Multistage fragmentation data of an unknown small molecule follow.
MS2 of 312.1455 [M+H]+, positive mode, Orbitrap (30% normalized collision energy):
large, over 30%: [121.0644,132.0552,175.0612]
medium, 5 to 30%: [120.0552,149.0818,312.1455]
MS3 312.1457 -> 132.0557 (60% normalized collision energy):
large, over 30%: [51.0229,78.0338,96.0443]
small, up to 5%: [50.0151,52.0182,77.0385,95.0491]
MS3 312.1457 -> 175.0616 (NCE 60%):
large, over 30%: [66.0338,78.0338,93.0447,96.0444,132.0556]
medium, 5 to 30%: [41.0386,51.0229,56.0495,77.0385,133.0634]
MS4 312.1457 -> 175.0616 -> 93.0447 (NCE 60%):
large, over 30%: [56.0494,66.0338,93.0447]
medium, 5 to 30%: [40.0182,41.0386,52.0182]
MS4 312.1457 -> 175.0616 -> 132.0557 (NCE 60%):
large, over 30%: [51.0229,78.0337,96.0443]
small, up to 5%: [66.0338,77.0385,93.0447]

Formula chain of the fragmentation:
C16H18N5O2+ -(C9H12N2O2)-> C7H6N3+
C16H18N5O2+ -(C8H11NO)-> C8H7N4O+ -(CHNO)-> C7H6N3+
Formula: C16H17N5O2
Smiles: COc1ccc(CNC(=O)NCc2nnc3ccccn23)cc1
Name: 1-(4-methoxybenzyl)-3-([1,2,4]triazolo[4,3-a]pyridin-3-ylmethyl)urea
